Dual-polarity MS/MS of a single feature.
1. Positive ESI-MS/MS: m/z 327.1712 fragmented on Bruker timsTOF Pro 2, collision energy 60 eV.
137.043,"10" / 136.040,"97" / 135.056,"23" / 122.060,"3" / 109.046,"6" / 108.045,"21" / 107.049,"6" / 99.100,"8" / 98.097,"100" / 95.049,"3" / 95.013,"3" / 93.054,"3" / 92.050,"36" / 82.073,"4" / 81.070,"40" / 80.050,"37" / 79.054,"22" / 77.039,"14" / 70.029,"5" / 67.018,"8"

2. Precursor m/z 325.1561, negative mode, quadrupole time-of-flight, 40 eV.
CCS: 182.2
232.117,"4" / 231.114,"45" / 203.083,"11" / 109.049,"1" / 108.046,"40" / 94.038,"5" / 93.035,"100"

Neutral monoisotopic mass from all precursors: 326.1639 from 327.1712 as [M+H]+, 326.1634 from 325.1561 as [M-H]-.
formula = C19H22N2O3
fragments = from the [M-H]- precursor, 231.114 C13H15N2O2-, 203.083 C11H11N2O2-, 108.046 C6H6NO-, 93.035 C6H5O-
smiles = Cc1cc(=O)c(C(=O)NC2CCCCC2Oc2ccccc2)c[nH]1
